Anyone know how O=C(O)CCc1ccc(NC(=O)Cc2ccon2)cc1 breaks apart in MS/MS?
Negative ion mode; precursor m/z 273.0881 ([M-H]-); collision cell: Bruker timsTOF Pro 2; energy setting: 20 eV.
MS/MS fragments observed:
strong (>30%): 190.0514 [C10H8NO3-] 273.0892 [C14H13N2O4-]
medium (5-30%): 82.0296 [C4H4NO-] 146.0604 [C9H8NO-] 245.0932 [C13H13N2O3-]
weak (<5%): 65.9976 [C3NO-] 218.0821 231.0776
CCS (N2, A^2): 157.9
